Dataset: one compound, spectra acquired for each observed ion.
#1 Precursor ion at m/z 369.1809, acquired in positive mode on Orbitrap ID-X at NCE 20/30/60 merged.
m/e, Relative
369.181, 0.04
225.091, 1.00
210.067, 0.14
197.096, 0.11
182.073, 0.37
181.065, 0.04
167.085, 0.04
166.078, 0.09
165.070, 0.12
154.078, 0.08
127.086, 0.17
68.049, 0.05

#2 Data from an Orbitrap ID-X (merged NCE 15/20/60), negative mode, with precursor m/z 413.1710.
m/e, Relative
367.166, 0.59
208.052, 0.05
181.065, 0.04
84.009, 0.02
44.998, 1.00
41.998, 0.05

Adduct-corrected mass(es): 368.1736 from 369.1809 as [M+H]+; 368.1728 from 413.1710 as [M+HCOO]-.
formula	C21H24N2O4
fragments	from the [M+H]+ precursor, 225.091 C15H13O2+; 210.067 C14H10O2+; 182.073 C13H10O+; 165.070 C13H9+; 127.086 C6H11N2O+
smiles	Cc1ccccc1-c1ccc(OC)cc1C(=O)N1CC(O)C(CC(N)=O)C1
